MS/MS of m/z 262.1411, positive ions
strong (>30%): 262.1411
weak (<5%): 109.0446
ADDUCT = [M+Na]+
NEUTRAL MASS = 239.1521
CANDIDATE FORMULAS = C11H23F2NS (-0.2 ppm), C13H21NO3 (-1.1 ppm), C8H22ClN5O (+2.5 ppm), C7H22N5O2P (+3.2 ppm), C6H21N7OS (-4.0 ppm)
FORMULA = C13H21NO3
INSTRUMENT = Orbitrap ID-X
COLLISION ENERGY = NCE 20/30/60 merged
